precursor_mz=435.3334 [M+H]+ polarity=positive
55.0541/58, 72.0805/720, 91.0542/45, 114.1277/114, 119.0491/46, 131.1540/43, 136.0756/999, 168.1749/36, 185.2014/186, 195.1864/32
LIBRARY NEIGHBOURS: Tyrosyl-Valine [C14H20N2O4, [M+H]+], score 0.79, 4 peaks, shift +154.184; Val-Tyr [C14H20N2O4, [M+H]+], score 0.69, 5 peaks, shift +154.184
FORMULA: C24H42N4O3
CLASS: Carboxylic acids and derivatives / Amino acids, peptides, and analogues
NAME: Philanthotoxin-74
SMILES: N(CCCCN)CCCCCCCNC(=O)C(Cc1ccc(O)cc1)NC(=O)CCC
INSTRUMENT: Orbitrap ID-X
COLLISION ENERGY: NCE 60%
